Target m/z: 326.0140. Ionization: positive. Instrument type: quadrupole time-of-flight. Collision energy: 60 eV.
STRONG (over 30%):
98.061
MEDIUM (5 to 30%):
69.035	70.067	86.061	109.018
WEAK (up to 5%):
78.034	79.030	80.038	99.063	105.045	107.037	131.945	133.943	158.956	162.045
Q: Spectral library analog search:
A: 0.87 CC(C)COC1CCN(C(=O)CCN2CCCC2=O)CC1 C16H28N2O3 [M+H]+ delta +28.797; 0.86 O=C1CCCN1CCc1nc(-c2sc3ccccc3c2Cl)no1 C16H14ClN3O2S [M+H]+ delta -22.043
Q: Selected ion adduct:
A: [M+H]+
Q: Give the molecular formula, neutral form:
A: C12H12BrN3O3
Q: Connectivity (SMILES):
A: O=C1CCCN1CCc1nc(-c2ccc(Br)o2)no1
